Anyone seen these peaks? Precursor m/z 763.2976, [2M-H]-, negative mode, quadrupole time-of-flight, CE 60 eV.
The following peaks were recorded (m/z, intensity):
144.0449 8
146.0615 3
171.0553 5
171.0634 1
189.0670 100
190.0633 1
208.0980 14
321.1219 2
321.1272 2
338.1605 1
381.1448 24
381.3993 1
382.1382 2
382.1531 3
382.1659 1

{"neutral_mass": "382.1529", "formula": "C21H22N2O5", "fragments": "381.1448 C21H21N2O5-, 208.0980 C11H14NO3-, 189.0670 C10H9N2O2-, 171.0553 C10H7N2O-, 146.0615 C9H8NO-, 144.0449 C9H6NO-", "groups": "carboxylic acid, amide, lactam, methoxy, benzene ring", "smiles": "COc1cccc(C(C)(CC(=O)O)NC(=O)CN2Cc3ccccc3C2=O)c1", "name": "3-(3-methoxyphenyl)-3-[2-(1-oxo-2,3-dihydro-1H-isoindol-2-yl)acetamido]butanoic acid"}
